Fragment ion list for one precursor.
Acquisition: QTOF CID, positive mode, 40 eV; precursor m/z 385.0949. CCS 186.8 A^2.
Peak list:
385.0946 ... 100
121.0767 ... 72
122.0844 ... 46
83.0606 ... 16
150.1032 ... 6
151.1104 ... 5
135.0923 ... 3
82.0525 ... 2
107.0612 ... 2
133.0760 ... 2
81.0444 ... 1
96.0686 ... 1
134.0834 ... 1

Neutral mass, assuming [M+H]+: 385.0949 - 1.0073 = 384.0876 Da.
Of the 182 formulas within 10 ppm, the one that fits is C16H15F3N4O2S (+2.2 ppm, RDBE 10).
How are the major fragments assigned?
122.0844 C7H10N2+, loss of C9H6F3N2O2S
83.0606 C4H7N2+, loss of C12H9F3N2O2S
Fragment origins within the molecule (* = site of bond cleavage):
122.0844 *C1CCn2ccnc2C1
Compound: N#Cc1ccc(S(=O)(=O)NCC2CCn3ccnc3C2)cc1C(F)(F)F; Formula: C16H15F3N4O2S
